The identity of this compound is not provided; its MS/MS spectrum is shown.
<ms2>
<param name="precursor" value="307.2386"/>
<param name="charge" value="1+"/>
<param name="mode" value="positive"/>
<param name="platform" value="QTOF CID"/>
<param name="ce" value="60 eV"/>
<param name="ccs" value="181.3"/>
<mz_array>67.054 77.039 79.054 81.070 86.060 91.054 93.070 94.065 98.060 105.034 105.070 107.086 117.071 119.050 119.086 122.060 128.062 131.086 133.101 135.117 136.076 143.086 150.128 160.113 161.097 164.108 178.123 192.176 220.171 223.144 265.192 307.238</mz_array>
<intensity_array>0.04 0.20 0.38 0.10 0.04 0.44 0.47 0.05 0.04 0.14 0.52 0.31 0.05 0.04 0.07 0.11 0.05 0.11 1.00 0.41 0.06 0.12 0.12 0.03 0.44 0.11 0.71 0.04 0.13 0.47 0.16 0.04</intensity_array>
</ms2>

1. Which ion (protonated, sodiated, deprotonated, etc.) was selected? [M+H]+
2. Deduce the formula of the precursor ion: C18H31N2O2+
3. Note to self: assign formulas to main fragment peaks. 265.192 C15H25N2O2+, 223.144 C12H19N2O2+, 220.171 C14H22NO+, 178.123 C11H16NO+, 161.097 C11H13O+, 143.086 C11H11+, 135.117 C10H15+, 133.101 C10H13+
4. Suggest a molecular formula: C18H30N2O2
5. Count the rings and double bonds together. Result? 5
6. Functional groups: amide
7. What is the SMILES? CCCNC(=O)C12CC3CC(C1)CC(C(=O)NCCC)(C3)C2
